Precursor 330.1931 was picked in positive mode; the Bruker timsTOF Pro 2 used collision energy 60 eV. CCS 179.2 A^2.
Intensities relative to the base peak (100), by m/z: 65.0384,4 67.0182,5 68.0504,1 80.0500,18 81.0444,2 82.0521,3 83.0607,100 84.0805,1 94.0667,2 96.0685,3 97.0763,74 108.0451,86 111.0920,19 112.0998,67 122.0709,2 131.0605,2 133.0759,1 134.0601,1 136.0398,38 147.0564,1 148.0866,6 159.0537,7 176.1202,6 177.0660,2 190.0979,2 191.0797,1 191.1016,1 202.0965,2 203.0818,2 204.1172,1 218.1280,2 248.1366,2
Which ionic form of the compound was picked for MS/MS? [M+H]+
Monoisotopic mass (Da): 329.1852
Deduce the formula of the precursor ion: C17H24N5O2+
What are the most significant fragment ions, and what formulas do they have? 108.0451 C6H6NO+; 97.0763 C5H9N2+; 83.0607 C4H7N2+
What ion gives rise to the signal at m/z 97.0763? C5H9N2+
Which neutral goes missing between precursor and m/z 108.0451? C11H18N4O
What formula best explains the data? C17H23N5O2
Ring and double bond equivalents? 9
Functional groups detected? amide; phenol; tertiary amine; pyridine; piperazine; imidazole
SMILES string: CCN1CCN(C(=O)c2cc(C)nc(O)c2)CC1c1nccn1C
